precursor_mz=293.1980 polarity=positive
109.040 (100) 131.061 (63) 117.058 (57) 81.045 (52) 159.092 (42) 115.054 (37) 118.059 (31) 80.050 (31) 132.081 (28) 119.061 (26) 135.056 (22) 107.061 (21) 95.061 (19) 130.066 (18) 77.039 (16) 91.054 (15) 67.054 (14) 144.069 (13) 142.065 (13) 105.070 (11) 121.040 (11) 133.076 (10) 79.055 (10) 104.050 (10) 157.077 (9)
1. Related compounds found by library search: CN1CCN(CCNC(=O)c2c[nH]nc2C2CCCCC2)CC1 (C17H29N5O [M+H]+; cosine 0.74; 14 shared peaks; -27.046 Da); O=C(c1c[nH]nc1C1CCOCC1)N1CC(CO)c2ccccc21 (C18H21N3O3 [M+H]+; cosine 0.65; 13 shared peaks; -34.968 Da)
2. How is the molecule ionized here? [M+H]+
3. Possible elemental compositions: C8H24N10S (+0.4 ppm), C12H25FN4O3 (-1.2 ppm), C15H24N4O2 (+2.7 ppm), C10H22F2N8 (-9.7 ppm); 11 CHNOPSFCl formulas within 10 ppm
4. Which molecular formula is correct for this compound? C15H24N4O2
5. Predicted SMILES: C1CCCC(c2n[nH]cc2C(=O)N(CC(N)=O)C(C)C)C1
6. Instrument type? Bruker timsTOF Pro 2
7. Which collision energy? 60 eV
8. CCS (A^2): 173.4
